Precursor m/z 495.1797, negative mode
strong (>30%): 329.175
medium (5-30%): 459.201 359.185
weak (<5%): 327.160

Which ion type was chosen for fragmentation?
[M+Cl]-
What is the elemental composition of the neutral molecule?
C25H32O8
Precursor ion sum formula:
C25H32ClO8-
What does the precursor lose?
ClH (hydrogen chloride) to 459.201
Elucidated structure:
CC12C=CC(=O)C=C1CCC1C2C(O)CC2(C)C1CCC2(O)C(=O)COC(=O)CCC(=O)O
What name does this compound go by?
Prednisolone hemisuccinate
Instrument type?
Orbitrap ID-X
Collision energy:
NCE 15%
